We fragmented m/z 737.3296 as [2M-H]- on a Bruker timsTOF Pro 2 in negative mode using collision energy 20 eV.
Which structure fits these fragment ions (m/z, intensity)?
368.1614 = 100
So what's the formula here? C20H23N3O4
